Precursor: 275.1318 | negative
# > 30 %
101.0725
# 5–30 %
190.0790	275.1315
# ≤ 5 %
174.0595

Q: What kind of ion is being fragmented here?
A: [M-H]-
Q: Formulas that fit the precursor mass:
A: C14H17FN4O (+1.6 ppm), C13H21FO5 (+6.4 ppm), C14H20N4S (-6.5 ppm); 16 CHNOPSFCl formulas within 10 ppm
Q: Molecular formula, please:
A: C14H17FN4O
Q: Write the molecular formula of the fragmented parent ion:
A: C14H16FN4O-
Q: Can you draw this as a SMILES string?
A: CN(C)CC(=O)NC(c1ccc(F)cc1)c1ncc[nH]1
Q: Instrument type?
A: Bruker timsTOF Pro 2
Q: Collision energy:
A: 20/40/60 eV combined
Q: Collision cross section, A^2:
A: 166.4
